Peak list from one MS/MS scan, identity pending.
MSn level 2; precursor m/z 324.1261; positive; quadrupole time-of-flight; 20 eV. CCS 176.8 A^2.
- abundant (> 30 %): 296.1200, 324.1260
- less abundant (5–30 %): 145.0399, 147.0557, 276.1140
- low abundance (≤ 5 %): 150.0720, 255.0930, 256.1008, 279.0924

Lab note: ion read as [M+H]+, so M = 324.1261 - 1.0073 = 323.1188 Da.
Mass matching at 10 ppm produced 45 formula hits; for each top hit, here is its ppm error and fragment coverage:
C11H19ClF5N3 +0.2 ppm, 87%
C9H16ClF2N9 +0.9 ppm, 92%
C17H14FN5O +1.8 ppm, 100%
C10H22N5O3PS +2.2 ppm, 84%
The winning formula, C17H14FN5O, shows a +1.8 ppm deviation and RDBE 13.
Sub-formulas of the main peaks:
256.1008 C13H11FN5+, loss of C4H4O
255.0930 C15H12FN2O+, loss of C2H3N3
147.0557 C8H7N2O+, loss of C9H8FN3
145.0399 C8H5N2O+, loss of C9H10FN3
Matched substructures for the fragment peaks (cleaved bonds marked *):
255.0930 *c1cncc(C(=O)N2CCCc3ccc(F)cc32)c1
Confirmed: O=C(c1cncc(-n2ccnn2)c1)N1CCCc2ccc(F)cc21 (C17H14FN5O).
